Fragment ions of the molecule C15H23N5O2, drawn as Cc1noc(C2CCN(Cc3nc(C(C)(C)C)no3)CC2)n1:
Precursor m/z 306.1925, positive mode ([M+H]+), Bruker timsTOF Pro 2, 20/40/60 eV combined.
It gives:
69.045:8[C3H5N2+] 83.024:4[C3H3N2O+] 83.061:2[C4H7N2+] 96.081:9[C6H10N+] 137.072:14[C7H9N2O+] 180.114:100[C9H14N3O+]
CCS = 175.6
